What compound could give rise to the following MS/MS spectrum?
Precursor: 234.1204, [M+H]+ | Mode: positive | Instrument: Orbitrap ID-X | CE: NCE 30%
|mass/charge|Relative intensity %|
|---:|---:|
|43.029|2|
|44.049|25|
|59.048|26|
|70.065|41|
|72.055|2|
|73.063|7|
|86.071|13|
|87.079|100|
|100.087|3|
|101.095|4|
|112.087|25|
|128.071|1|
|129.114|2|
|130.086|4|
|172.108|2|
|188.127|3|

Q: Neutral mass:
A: 233.1124
Q: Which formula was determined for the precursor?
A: C7H16N5O4+
Q: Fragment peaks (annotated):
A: 112.087 C5H10N3+, 101.095 C4H11N3+, 87.079 C3H9N3+, 86.071 C3H8N3+, 73.063 C2H7N3+, 70.065 C4H8N+, 59.048 CH5N3+, 44.049 C2H6N+
Q: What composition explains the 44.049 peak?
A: C2H6N+
Q: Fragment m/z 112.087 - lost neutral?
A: C2H6N2O4
Q: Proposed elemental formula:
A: C7H15N5O4
Q: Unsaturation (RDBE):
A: 3
Q: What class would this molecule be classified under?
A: Amino acids, peptides, and analogues
Q: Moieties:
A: ester, methoxy, primary amine, nitro, guanidine
Q: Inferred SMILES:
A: COC(=O)C(N)CCCN=C(N)N[N+](=O)[O-]
